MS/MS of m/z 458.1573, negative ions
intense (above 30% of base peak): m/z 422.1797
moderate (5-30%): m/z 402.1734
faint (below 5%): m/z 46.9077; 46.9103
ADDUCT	[M+Cl]-
FORMULA	C20H24F3N5O2
FRAGMENTS	422.1797 C20H23F3N5O2-; 402.1734 C20H22F2N5O2-
NEUTRAL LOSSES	ClH (hydrogen chloride) to 422.1797
GROUPS	amide, tertiary amine, benzene ring, piperidine, pyrazole, aryl fluoride
SMILES	N(C(=O)CN1CCCCC1C)c1ccc(F)c(NC(=O)c2cnn(C)c2C(F)F)c1
INSTRUMENT	Orbitrap ID-X
COLLISION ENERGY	NCE 20%
